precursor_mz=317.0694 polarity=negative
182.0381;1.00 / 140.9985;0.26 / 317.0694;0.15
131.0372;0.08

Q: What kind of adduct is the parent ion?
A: [M-H]-
Q: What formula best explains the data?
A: C16H15ClN2O3
Q: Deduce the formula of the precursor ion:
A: C16H14ClN2O3-
Q: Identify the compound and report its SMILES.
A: Cc1cc(=O)c(C(=O)N2CC(C)Oc3c(Cl)cccc32)c[nH]1
Q: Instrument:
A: Bruker timsTOF Pro 2
Q: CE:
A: 20/40/60 eV combined
Q: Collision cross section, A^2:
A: 182.6
